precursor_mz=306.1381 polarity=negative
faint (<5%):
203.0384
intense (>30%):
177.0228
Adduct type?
[M-H]-
exact_mass_neutral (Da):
307.1451
Identify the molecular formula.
C16H22ClN3O
The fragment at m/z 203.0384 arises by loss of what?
C5H13NO
Annotated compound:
Cletoquine
Write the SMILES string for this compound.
CC(CCCNCCO)Nc1ccnc2cc(Cl)ccc12
Which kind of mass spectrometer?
Orbitrap ID-X
Energy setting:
NCE 60%
